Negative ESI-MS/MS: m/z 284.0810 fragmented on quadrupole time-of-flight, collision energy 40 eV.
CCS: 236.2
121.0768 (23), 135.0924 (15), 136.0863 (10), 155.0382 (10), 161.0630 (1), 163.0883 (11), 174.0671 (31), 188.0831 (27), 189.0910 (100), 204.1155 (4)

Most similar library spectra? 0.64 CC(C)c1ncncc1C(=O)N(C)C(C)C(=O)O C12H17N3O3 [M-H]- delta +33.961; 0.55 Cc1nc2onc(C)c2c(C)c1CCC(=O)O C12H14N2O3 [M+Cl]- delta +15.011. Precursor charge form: [M-H]-. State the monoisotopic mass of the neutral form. 285.0880. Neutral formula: C12H16ClN3O3. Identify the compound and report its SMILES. CC(C)c1ncc(Cl)c(C(=O)NC(C)(C)C(=O)O)n1.
